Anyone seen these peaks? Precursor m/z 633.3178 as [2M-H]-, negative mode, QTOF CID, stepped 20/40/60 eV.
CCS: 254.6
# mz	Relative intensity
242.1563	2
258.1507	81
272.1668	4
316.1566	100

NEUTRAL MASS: 317.1627
FORMULA: C18H23NO4
SMILES: C12CCC(C1)C(CC(=O)Nc1ccc(OCC(=O)O)cc1C)C2
